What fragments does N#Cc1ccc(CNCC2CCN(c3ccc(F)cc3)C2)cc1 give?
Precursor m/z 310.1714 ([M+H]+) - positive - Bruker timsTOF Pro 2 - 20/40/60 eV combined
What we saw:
large [>30%] at m/z 116.050 [C8H6N+], 176.087 [C11H11FN+], 177.095 [C11H12FN+], 178.103 [C11H13FN+], 310.172 [C19H21FN3+].
medium [5-30%] at m/z 89.039 [C7H5+], 95.029 [C6H4F+], 122.040 [C7H5FN+], 124.056 [C7H7FN+], 145.076 [C9H9N2+], 148.056 [C9H7FN+], 150.072 [C9H9FN+], 162.072 [C10H9FN+], 164.087 [C10H11FN+], 194.122 [C11H15FN2+].
small [<5%] at m/z 109.045 [C7H6F+], 136.056 [C8H7FN+], 161.064 [C10H8FN+].
Collision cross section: 173.9
